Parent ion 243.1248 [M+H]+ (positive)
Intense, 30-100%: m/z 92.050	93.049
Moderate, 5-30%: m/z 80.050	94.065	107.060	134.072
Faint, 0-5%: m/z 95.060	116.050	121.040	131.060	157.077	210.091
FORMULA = C13H14N4O
FRAGMENTS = 134.072 C7H8N3+; 94.065 C6H8N+; 92.050 C6H6N+
SMILES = Cc1cnc(C(=O)N(C)Cc2cccnc2)cn1
INSTRUMENT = Bruker timsTOF Pro 2
COLLISION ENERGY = 40 eV
CCS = 161.1
